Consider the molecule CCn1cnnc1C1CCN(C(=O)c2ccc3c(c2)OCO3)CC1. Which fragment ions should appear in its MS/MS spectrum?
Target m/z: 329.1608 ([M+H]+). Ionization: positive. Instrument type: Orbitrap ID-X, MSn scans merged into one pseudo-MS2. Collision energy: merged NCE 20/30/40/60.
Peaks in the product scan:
{(63.0228 33) <C5H3+>,(65.0385 747) <C5H5+>,(82.0650 78) <C5H8N+>,(98.0711 30) <C4H8N3+>,(121.0284 317) <C7H5O2+>,(136.0869 23) <C7H10N3+>,(139.0388 23),(149.0233 1000) <C8H5O3+>,(179.1290 31) <C9H15N4+>,(207.1241 88) <C10H15N4O+>,(329.1606 403) <C17H21N4O3+>}
